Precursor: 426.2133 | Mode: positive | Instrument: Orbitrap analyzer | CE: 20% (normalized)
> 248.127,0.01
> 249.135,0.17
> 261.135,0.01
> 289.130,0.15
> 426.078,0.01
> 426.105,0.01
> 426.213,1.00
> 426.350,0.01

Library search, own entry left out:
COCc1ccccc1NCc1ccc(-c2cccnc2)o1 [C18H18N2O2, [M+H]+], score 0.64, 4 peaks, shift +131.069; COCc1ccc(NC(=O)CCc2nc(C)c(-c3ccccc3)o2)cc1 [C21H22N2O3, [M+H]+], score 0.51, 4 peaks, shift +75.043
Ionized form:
[M+H]+
Formula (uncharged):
C22H27N5O4
What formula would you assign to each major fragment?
289.130 C14H17N4O3+, 249.135 C12H17N4O2+
Degrees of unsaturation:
12
Can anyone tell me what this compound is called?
2-[5,6-DIMETHYL-2-(MORPHOLIN-4-YL)-4-OXO-3H,4H,5H-PYRROLO[3,2-D]PYRIMIDIN-3-YL]-N-(4-ETHOXYPHENYL)ACETAMIDE
Annotation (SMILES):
CCOc1ccc(NC(=O)Cn2c(N3CCOCC3)nc3cc(C)n(C)c3c2=O)cc1
